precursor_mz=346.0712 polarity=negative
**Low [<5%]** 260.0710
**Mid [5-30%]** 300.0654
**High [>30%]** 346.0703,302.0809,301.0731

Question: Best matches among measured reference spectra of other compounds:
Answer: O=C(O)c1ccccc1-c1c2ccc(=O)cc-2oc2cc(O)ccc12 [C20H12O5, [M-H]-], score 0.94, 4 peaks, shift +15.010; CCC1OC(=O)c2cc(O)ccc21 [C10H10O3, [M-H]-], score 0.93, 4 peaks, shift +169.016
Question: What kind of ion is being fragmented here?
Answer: [M-H]-
Question: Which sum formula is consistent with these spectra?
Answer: C20H13NO5
Question: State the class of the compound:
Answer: 1-benzopyrans
Question: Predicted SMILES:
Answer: c1(O)ccc2c(c1)Oc1cc(O)ccc1C21OC(=O)c2cc(N)ccc21
Question: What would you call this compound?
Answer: 5-Aminofluorescein
Question: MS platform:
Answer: Orbitrap ID-X
Question: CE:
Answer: 20% (normalized)
